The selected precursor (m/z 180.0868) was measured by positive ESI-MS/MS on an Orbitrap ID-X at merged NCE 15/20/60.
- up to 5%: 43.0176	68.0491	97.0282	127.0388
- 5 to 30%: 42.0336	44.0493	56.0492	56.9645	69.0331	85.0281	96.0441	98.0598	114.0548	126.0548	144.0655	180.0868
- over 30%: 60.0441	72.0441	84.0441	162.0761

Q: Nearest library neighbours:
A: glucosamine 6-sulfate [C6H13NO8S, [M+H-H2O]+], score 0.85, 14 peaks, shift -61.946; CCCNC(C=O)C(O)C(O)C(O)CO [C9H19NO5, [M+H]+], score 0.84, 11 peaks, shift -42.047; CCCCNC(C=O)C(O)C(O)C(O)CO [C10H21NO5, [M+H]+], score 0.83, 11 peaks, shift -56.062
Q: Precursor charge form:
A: [M+H]+
Q: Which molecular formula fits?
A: C6H13NO5
Q: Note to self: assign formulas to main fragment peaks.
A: 162.0761 C6H12NO4+; 84.0441 C4H6NO+; 72.0441 C3H6NO+; 60.0441 C2H6NO+; 44.0493 C2H6N+
Q: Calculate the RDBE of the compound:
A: 1
Q: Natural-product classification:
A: Carbohydrates > Aminosugars and aminoglycosides > Aminosugars
Q: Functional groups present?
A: aldehyde, alcohol, primary amine
Q: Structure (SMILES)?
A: NC(C=O)C(O)C(O)C(O)CO
Q: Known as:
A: (2R,3R,4S,5R)-2-amino-3,4,5,6-tetrahydroxyhexanal
Q: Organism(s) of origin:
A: Escherichia coli
